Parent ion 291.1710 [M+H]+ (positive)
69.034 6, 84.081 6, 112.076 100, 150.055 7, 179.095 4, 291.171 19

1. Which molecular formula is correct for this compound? C16H22N2O3
2. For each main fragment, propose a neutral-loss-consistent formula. 179.095 C10H13NO2+, 150.055 C8H8NO2+, 112.076 C6H10NO+, 84.081 C5H10N+, 69.034 C4H5O+
3. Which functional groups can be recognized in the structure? lactam, methoxy, aniline nitrogen, benzene ring
4. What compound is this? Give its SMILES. COc1ccc2c(c1)N(CCN1CCCC1=O)CC(C)O2
5. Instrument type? Bruker timsTOF Pro 2
6. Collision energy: 20/40/60 eV combined
7. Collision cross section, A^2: 167.3
